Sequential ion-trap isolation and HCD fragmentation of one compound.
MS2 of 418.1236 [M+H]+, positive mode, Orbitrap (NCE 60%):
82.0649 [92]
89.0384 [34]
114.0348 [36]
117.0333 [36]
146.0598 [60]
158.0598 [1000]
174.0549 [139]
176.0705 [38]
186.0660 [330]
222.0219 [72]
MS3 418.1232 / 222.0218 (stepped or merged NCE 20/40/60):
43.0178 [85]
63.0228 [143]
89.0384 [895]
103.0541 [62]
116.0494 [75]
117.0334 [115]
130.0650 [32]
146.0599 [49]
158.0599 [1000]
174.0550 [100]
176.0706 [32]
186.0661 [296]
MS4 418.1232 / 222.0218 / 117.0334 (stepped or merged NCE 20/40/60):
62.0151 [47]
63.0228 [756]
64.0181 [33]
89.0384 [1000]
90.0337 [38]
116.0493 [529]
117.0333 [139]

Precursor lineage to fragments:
C20H21FN3O4S+, minus C10H13FN2O gives C10H8NO3S+, minus C2H3NO2S gives C8H5O+
Deduce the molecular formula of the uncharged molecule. C20H20FN3O4S
SMILES: Cc1nc(-c2ccc(S(=O)(=O)N3CCC(COc4ccc(F)cn4)C3)cc2)co1
